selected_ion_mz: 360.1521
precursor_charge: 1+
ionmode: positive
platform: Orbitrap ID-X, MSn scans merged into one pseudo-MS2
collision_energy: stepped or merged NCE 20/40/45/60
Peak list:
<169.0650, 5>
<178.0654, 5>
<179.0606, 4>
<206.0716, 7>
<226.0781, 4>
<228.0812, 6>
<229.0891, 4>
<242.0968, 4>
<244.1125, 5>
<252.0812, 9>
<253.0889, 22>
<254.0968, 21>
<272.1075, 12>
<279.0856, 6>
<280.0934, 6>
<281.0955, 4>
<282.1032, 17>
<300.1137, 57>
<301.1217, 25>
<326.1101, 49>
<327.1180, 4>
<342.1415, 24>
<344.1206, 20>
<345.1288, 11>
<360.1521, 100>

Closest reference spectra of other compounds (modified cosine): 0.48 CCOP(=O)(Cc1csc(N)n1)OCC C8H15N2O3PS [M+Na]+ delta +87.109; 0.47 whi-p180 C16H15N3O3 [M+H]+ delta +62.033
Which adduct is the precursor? [M+H]+
What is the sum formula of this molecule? C20H18BN3O3
Tentative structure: COc1c(B(O)O)cccc1-c1nc2ccc3[nH]ncc3c2c2c1CCC2
